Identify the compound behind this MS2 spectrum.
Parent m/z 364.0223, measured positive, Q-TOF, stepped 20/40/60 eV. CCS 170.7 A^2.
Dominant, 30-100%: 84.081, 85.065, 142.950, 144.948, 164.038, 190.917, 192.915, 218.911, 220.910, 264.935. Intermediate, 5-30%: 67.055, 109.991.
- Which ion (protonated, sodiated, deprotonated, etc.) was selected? [M+H]+
- Elemental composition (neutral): C13H18BrNO4S
- Present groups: sulfonamide, benzene ring, aryl bromide
- Structure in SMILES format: c1cc(Br)cc(S(=O)(=O)NCC2CCCO2)c1OCC
